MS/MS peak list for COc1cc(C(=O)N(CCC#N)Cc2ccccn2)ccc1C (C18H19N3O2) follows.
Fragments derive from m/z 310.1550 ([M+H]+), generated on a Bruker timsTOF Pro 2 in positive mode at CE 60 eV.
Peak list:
[91.0548,1000] [C7H7+]; [77.0389,287] [C6H5+]; [106.0421,153]; [121.0654,143] [C8H9O+]; [105.0344,104] [C7H5O+]; [149.0604,85] [C9H9O2+]
